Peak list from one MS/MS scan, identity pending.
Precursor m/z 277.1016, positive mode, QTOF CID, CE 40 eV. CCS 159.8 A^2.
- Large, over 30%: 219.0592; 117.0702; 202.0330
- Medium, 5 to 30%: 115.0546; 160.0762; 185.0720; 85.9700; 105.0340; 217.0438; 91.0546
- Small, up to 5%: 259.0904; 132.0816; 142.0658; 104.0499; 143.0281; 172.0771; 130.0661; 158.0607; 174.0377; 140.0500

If [M+H]+ is correct, the neutral compound is 277.1016 - 1.0073 = 276.0943 Da.
Searched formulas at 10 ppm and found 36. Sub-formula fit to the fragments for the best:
C6H18ClFN6OS +2.9 ppm, 77%
C14H16N2O2S +3.9 ppm, 100%
C9H17ClN6S +7.0 ppm, 83%
C7H19ClFN4O2P +9.1 ppm, 82%
C7H13FN8OS +9.5 ppm, 100%
Parsimony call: C14H16N2O2S (+3.9 ppm, RDBE 8) beats C7H13FN8OS, which covers the fragments equally but needs more heteroatom kinds.
Observed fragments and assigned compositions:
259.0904 C14H15N2OS+, loss of water (H2O)
219.0592 C11H11N2OS+, loss of C3H6O
217.0438 C11H9N2OS+, loss of C3H8O
202.0330 C11H8NOS+, loss of C3H9NO
185.0720 C11H9N2O+, loss of C3H8OS
Fragment-to-structure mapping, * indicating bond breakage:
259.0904 *CCCSc1nc(=O)c(C)c(-c2ccccc2)[nH]1
219.0592 *Sc1nc(=O)c(C)c(-c2ccccc2)[nH]1
217.0438 *Sc1nc(=O)c(C)c(-c2ccccc2)[nH]1
185.0720 *c1nc(=O)c(C)c(-c2ccccc2)[nH]1
Annotation: Cc1c(-c2ccccc2)[nH]c(SCCCO)nc1=O, C14H16N2O2S
